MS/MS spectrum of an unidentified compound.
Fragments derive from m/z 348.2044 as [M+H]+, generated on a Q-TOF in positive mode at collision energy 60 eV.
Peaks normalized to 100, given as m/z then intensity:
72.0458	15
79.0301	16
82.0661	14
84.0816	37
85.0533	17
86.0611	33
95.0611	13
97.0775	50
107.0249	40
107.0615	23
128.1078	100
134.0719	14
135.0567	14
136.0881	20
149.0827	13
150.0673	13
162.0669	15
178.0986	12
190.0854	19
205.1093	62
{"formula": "C17H25N5O3", "name": "5-{4-[2-(3,3-dimethylmorpholin-4-yl)acetyl]piperazin-1-yl}-2-methyl-1,3-oxazole-4-carbonitrile", "smiles": "Cc1nc(C#N)c(N2CCN(C(=O)CN3CCOCC3(C)C)CC2)o1"}
